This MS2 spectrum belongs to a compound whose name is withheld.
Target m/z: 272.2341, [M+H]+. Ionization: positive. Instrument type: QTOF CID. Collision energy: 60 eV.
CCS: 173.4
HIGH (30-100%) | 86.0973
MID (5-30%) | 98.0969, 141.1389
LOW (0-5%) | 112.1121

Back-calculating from [M+H]+, 272.2341 - 1.0073 yields a neutral mass of 271.2268 Da.
Of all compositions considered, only C14H29N3O2 agrees within 10 ppm (error +3.1 ppm, RDBE 2).
Fragment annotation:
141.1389 C8H17N2+, loss of C6H13NO2
112.1121 C7H14N+, loss of C7H16N2O2
98.0969 C6H12N+, loss of C8H18N2O2
86.0973 C5H12N+, loss of C9H18N2O2
Bond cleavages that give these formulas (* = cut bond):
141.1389 *N1CCN(CC(*)(C)C)CC1
86.0973 *CN(C)C(C)C
This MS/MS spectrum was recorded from CC(C)N(C)CC(=O)N1CCN(CC(C)(C)O)CC1, which has the formula C14H29N3O2.
